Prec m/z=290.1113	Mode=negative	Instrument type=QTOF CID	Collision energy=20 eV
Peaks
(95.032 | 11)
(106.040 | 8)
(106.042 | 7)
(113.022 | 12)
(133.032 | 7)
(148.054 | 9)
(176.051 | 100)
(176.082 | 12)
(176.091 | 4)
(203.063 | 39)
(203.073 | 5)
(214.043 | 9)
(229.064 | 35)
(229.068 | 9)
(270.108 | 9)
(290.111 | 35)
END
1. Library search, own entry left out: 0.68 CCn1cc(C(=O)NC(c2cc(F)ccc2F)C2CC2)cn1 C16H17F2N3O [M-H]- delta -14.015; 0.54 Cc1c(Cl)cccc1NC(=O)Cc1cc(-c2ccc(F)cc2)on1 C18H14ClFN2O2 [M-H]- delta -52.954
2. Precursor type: [M-H]-
3. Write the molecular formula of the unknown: C15H15F2N3O
4. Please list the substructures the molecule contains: amide, benzene ring, pyrazole, aryl fluoride
5. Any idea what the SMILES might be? Cn1cc(C(=O)NC(c2cc(F)ccc2F)C2CC2)cn1
